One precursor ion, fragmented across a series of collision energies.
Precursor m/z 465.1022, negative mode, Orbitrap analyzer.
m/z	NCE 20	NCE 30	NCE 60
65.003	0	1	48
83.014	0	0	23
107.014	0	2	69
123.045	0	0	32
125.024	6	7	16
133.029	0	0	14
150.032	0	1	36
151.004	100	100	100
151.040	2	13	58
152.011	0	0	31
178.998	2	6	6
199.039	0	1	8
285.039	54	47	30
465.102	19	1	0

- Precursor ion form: [M-H]-
- What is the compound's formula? C21H22O12
- NP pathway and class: Shikimates and Phenylpropanoids / Flavonoids
- Structural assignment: O=C1c2c(O)cc(O)cc2OC(c2ccc(O)c(O)c2)C1OC1OC(CO)C(O)C(O)C1O
- What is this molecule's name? Taxifolin-3-glucoside
- Taxa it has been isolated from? Tamarix senegalensis, Tamarix nilotica and others
